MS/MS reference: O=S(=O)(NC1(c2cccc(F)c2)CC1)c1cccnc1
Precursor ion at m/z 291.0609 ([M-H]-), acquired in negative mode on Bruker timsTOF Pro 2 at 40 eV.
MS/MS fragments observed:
strong (>30%): 78.0351 120.0263 141.9974
medium (5-30%): 95.0303 100.0192 104.0505
weak (<5%): 91.0300 94.0290
Collision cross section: 159.7
